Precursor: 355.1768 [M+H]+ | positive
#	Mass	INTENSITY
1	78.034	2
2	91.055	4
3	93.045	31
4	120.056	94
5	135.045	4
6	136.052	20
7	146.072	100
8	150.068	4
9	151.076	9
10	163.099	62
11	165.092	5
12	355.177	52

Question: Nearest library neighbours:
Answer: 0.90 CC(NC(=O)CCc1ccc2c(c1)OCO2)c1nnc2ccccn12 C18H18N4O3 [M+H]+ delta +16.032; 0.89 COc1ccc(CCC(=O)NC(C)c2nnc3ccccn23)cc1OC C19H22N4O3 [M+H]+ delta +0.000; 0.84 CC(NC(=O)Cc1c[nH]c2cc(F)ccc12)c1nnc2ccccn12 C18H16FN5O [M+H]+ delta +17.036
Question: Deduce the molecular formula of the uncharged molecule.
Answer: C19H22N4O3
Question: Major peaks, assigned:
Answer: 165.092 C10H13O2+, 163.099 C8H11N4+, 151.076 C9H11O2+, 146.072 C8H8N3+, 135.045 C8H7O2+, 120.056 C6H6N3+, 91.055 C7H7+
Question: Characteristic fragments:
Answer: 91.055 = benzyl/tropylium
Question: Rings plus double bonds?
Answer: 11
Question: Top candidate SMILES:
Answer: COc1cccc(CCC(=O)NC(C)c2nnc3ccccn23)c1OC
Question: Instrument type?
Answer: Bruker timsTOF Pro 2
Question: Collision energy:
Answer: stepped 20/40/60 eV
Question: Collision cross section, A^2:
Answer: 172.5
